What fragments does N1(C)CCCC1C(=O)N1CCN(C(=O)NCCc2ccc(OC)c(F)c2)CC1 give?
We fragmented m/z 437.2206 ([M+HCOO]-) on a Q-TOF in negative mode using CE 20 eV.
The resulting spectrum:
Peak m/z,rel_int,label
196.1446,0.45,C10H18N3O-
391.2157,1.00,C20H28FN4O3-
Ion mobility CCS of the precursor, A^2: 205.4
